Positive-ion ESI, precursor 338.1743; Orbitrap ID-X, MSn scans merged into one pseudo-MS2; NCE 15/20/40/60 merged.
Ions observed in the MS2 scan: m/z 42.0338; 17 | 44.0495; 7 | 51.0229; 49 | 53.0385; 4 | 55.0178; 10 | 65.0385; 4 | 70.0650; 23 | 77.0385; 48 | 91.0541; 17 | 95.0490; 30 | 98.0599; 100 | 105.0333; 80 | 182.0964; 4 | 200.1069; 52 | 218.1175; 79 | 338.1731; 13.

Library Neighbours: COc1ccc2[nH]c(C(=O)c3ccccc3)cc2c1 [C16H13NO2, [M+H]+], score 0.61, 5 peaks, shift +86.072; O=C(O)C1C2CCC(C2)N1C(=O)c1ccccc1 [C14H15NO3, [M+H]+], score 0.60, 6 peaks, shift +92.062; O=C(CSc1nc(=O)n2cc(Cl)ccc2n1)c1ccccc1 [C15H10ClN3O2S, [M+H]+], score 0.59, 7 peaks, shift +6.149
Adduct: [M+H]+
Candidate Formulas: C11H21F2N7O3 (-1.1 ppm), C21H23NO3 (-2.3 ppm), C11H24ClF4N5 (+4.1 ppm), C14H23N7OS (-4.3 ppm); 21 CHNOPSFCl formulas within 5 ppm
Formula: C21H23NO3
Fragments: 218.1175 C13H16NO2+; 105.0333 C7H5O+; 98.0599 C5H8NO+
Smiles: CN1C(CC(=O)c2ccccc2)CC(O)C1CC(=O)c1ccccc1
